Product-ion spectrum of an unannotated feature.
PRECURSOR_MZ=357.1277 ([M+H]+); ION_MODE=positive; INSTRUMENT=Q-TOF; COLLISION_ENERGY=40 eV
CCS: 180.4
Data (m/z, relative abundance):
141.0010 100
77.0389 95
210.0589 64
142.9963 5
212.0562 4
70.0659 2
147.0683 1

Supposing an [M+H]+ ion, M works out to 357.1277 - 1.0073 = 356.1204 Da.
Got 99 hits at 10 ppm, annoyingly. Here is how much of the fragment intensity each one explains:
C16H21FN2O4S -0.5 ppm, 100%
C12H20N8OS2 +0.8 ppm, 100%
C19H20N2O3S +2.7 ppm, 100%
Candidates C19H20N2O3S and C12H20N8OS2 share identical fragment coverage; final call C19H20N2O3S (+2.7 ppm, RDBE 11).
Going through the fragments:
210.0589 C10H12NO2S+, loss of C9H9NO
141.0010 C6H5O2S+, loss of C13H16N2O
77.0389 C6H5+, loss of C13H16N2O3S; phenyl
Identified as O=C(C1CCCN1S(=O)(=O)c1ccccc1)N1CCc2ccccc21 (molecular formula C19H20N2O3S).
